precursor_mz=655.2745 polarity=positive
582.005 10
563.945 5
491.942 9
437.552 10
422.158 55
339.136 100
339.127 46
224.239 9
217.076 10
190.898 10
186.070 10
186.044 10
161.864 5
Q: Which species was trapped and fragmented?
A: [2M+Na]+
Q: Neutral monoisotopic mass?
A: 316.1423
Q: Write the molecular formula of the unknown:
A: C17H20N2O4
Q: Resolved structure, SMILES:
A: COC(=O)c1coc(C(=O)N(C)c2ccc(C)c(N(C)C)c2)c1
Q: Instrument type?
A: Bruker timsTOF Pro 2
Q: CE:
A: 60 eV
Q: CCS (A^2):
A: 264.6
